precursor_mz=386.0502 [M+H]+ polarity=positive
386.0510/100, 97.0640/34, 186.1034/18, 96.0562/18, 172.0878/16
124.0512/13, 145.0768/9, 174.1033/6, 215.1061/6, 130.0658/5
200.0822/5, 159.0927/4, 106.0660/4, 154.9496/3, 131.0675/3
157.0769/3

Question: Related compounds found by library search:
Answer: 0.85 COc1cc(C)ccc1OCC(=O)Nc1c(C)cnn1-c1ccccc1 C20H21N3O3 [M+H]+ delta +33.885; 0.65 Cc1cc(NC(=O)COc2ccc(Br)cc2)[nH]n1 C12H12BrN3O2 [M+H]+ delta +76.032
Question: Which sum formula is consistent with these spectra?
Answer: C18H16BrN3O2
Question: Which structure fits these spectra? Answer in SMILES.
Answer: Cc1cnn(-c2ccccc2)c1NC(=O)COc1ccc(Br)cc1
Question: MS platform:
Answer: Bruker timsTOF Pro 2
Question: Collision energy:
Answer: stepped 20/40/60 eV
Question: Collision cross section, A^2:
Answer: 179.1
